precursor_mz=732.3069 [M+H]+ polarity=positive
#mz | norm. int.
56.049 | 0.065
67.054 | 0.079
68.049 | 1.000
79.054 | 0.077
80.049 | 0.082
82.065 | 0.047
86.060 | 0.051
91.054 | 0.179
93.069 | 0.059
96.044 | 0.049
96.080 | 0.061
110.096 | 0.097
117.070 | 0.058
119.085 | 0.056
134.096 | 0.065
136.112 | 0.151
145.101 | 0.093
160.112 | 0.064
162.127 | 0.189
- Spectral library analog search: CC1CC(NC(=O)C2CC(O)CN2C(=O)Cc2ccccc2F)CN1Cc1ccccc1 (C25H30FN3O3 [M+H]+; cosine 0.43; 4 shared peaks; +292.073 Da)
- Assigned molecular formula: C35H46FN5O9S
- Best-matching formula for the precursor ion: C35H47FN5O9S+
- Which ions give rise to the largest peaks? 160.112 C11H14N+; 96.044 C5H6NO+; 91.054 C7H7+; 86.060 C4H8NO+; 82.065 C5H8N+; 80.049 C5H6N+; 68.049 C4H6N+; 56.049 C3H6N+
- Connectivity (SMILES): CC(C)(C)OC(=O)NC1CCCCCC=CC2CC2(C(=O)NS(=O)(=O)C2CC2)NC(=O)C2CC(OC(=O)N3Cc4cccc(F)c4C3)CN2C1=O
- What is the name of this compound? Danoprevir
- Instrument: Orbitrap ID-X
- Collision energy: NCE 60%
